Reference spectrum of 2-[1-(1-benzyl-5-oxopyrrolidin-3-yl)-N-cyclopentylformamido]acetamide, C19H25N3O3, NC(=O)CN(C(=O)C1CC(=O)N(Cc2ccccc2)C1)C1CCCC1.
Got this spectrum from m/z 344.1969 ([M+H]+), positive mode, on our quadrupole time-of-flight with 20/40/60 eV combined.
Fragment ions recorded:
DOMINANT [above 30% of base peak] at m/z 91.0548	259.1083	299.1764	327.1715.
INTERMEDIATE [5-30%] at m/z 98.0970	143.1186	231.1138.
MINOR [below 5%] at m/z 120.0813.
